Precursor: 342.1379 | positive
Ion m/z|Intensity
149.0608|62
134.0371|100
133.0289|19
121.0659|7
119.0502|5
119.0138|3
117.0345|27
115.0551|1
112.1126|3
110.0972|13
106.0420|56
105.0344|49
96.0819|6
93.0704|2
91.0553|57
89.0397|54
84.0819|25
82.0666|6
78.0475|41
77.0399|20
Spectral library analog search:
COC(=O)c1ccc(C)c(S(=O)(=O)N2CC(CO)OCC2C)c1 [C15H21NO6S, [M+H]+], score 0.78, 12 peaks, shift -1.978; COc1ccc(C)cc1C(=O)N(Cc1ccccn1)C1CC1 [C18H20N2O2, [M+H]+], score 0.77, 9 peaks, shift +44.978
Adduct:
[M+H]+
Monoisotopic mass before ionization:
341.1297
Possible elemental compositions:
C16H21ClFN3O2 (0.0 ppm), C16H23NO5S (+2.7 ppm), C18H20N3O2P (+3.8 ppm), C19H17F2N3O (-9.8 ppm); 53 CHNOPSFCl formulas within 10 ppm
What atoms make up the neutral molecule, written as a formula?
C16H23NO5S
Predicted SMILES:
COC(=O)c1cc(S(=O)(=O)N2CCCCC2C(C)O)ccc1C
Instrument:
Bruker timsTOF Pro 2
Energy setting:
60 eV
Collision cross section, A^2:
176.0
